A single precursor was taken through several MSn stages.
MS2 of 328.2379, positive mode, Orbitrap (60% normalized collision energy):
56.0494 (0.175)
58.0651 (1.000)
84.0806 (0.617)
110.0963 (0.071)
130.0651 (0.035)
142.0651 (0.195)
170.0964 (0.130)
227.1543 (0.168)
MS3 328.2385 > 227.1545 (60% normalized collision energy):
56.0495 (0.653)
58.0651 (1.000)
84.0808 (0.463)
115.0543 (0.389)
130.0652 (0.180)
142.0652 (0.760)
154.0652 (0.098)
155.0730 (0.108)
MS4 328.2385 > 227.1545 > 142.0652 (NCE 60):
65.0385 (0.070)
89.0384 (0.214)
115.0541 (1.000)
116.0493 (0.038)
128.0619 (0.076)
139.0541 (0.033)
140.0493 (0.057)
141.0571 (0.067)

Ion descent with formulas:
C20H30N3O+ -(C5H11NO)-> C15H19N2+ -(C5H11N)-> C10H8N+
1. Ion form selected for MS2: [M+H]+
2. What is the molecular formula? C20H29N3O
3. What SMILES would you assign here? CCC(C)NC(=O)C(C)N1CCC(c2c[nH]c3ccccc23)CC1
